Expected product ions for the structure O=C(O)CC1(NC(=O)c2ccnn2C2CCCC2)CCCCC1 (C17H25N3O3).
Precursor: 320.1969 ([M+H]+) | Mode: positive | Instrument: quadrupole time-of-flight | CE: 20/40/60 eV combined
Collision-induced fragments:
95.025 -> I=100 (C4H3N2O+)
112.051 -> I=57 (C4H6N3O+)
234.125 -> I=27 (C12H16N3O2+)
320.198 -> I=21 (C17H26N3O3+)
252.135 -> I=21 (C12H18N3O3+)
192.114 -> I=11 (C10H14N3O+)
123.081 -> I=10 (C8H11O+)
81.071 -> I=5 (C6H9+)
Ion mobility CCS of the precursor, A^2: 178.9
